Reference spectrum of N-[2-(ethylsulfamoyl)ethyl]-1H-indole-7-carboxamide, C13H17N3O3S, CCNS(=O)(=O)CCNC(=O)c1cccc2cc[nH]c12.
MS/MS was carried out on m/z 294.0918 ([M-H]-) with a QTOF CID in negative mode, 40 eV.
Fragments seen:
>30%	141.046 [C9H5N2-] 159.056 [C9H7N2O-]
5-30%	93.003 [C2H5O2S-] 108.012 [C2H6NO2S-] 114.035 116.052 [C8H6N-]
<5%	63.964 [O2S-] 201.068
CCS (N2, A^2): 158.8
